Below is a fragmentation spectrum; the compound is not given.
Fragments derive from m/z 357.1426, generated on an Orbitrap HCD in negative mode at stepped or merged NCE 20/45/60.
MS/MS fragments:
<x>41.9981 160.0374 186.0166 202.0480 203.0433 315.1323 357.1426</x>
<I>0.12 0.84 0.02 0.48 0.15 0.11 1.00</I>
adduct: [M-H]-
precursor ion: C17H20F3N2O3-
fragments: 315.1323 C15H18F3N2O2-, 203.0433 C8H6F3N2O-, 202.0480 C9H7F3NO-, 160.0374 C7H5F3N-, 41.9981 CNO-
diagnostic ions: 41.9981 = cyanate
formula: C17H21F3N2O3
groups: amide; alcohol; benzene ring; trifluoromethyl
smiles: CC(=O)Nc1cc(C(=O)NC2CCC(CO)CC2)cc(C(F)(F)F)c1
